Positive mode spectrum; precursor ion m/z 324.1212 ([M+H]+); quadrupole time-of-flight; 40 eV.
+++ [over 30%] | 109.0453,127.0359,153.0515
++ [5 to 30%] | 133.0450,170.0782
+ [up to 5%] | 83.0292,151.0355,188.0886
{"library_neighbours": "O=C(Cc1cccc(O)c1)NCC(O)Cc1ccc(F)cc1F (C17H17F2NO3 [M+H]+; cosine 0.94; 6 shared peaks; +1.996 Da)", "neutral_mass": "323.1133", "formula": "C17H16F3NO2", "precursor_ion": "C17H17F3NO2+", "fragments": "153.0515 C9H7F2+; 151.0355 C9H5F2+; 133.0450 C9H6F+; 127.0359 C7H5F2+; 109.0453 C7H6F+", "smiles": "C(NC(=O)Cc1ccccc1F)C(O)Cc1ccc(F)cc1F"}
